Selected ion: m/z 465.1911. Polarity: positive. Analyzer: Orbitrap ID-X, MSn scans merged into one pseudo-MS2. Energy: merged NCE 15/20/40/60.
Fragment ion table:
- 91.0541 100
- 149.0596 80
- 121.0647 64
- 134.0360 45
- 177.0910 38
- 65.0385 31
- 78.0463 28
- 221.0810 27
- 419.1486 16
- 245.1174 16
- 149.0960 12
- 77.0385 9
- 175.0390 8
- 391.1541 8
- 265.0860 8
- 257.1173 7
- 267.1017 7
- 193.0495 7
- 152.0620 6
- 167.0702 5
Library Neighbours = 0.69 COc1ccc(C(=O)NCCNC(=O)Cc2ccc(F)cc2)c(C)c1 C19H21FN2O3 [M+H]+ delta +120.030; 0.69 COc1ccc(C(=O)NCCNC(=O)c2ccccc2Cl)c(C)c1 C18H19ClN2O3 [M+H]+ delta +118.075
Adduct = [M+H-H2O]+
Formula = C27H30O8
Fragments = 177.0910 C11H13O2+, 149.0596 C9H9O2+, 134.0360 C8H6O2+, 121.0647 C8H9O+, 91.0541 C7H7+
Diagnostic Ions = 91.0541 = benzyl/tropylium, 77.0385 = phenyl
Rdbe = 13
Smiles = CCOC(=O)C(Oc1ccccc1OC)C(O)c1cc(OC)c(OCc2ccccc2)c(OC)c1
